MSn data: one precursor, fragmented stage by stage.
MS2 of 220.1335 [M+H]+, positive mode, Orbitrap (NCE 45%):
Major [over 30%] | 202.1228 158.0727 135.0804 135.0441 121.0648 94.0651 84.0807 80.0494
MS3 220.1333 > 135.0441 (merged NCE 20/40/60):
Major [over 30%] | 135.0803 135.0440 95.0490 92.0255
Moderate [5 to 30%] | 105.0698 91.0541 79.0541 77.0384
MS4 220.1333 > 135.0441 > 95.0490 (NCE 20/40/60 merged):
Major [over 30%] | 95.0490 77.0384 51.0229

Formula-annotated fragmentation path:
C13H18NO2+ -(C5H11N)-> C8H7O2+ -(C2O)-> C6H7O+
So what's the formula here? C13H17NO2
Structure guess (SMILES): COc1ccc(C(=O)C2CCNCC2)cc1
Assigned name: (4-methoxyphenyl)(piperidin-4-yl)methanone
